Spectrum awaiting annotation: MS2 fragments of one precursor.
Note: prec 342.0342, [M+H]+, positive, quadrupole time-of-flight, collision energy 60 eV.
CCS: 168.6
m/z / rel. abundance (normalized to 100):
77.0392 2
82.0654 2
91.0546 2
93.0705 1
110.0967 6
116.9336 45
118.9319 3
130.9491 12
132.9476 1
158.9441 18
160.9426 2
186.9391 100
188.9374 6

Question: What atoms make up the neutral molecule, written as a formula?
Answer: C14H16BrNO4
Question: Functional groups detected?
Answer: carboxylic acid, amide, pyrrolidine, furan, aryl bromide
Question: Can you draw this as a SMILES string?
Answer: Cc1oc(Br)cc1C(=O)N1CCC2(C(=O)O)CCCC12
